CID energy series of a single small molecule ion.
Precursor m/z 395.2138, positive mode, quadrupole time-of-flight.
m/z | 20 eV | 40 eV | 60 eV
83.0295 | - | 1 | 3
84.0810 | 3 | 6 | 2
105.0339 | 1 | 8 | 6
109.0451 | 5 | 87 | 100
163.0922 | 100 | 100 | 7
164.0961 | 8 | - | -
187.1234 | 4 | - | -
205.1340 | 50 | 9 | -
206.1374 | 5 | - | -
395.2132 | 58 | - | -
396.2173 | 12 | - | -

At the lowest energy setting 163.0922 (C11H12F+) is the base peak; at the highest, 109.0451 (C7H6F+) is.
{"adduct": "[M+H]+", "fragments": "205.1340 C12H17N2O+; 163.0922 C11H12F+; 109.0451 C7H6F+", "formula": "C24H27FN2O2", "smiles": "O=C(NC1CCN(C(=O)C2(c3cccc(F)c3)CCCC2)CC1)c1ccccc1"}
